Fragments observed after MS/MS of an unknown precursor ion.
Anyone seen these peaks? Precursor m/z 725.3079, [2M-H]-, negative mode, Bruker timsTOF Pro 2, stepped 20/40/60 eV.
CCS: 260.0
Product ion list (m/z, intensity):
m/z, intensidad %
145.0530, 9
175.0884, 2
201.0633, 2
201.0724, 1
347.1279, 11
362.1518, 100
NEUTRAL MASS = 363.1583
PRECURSOR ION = C42H41N6O6-
FRAGMENTS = 362.1518 C21H20N3O3-
FORMULA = C21H21N3O3
GROUPS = amide; methoxy; benzene ring; indole
SMILES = COc1ccc2[nH]cc(CC(=O)Nc3cccc(NC(=O)C4CC4)c3)c2c1
